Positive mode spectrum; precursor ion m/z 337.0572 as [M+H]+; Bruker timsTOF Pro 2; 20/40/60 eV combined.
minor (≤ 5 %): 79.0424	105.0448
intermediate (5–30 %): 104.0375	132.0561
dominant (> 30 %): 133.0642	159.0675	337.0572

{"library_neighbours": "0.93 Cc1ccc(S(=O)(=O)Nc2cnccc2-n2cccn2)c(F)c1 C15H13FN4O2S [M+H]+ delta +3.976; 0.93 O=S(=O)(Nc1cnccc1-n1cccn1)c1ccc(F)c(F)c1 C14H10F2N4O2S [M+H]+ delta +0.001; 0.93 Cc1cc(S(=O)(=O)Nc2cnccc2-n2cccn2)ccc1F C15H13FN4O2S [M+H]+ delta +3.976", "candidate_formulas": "C14H10F2N4O2S (+2.0 ppm), C13H14F2O6S (+6.0 ppm), C7H10F5N6O2P (-7.1 ppm), C20H8N4S (+8.8 ppm); 114 CHNOPSFCl formulas within 10 ppm", "formula": "C14H10F2N4O2S", "smiles": "O=S(=O)(Nc1cnccc1-n1cccn1)c1cccc(F)c1F"}
